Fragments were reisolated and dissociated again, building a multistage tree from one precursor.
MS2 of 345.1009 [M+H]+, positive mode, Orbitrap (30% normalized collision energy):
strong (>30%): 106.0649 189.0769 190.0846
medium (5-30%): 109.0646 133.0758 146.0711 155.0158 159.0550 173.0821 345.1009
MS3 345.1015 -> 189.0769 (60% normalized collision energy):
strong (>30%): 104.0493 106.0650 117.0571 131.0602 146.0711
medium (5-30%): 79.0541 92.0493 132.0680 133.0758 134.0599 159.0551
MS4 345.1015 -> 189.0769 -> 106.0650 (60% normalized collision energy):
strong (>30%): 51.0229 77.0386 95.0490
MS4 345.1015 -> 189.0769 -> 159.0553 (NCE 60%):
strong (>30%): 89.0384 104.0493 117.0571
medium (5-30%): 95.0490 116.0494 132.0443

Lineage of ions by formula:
C16H17N4O3S+ -(C7H8O2S)-> C9H9N4O+ -(C2HN3O)-> C7H8N+
C16H17N4O3S+ -(C7H8O2S)-> C9H9N4O+ -(H2N2)-> C9H7N2O+
1. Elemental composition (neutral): C16H16N4O3S
2. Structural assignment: Cc1ccc(S(=O)(=O)Nc2cccc(-n3cn[nH]c3=O)c2C)cc1
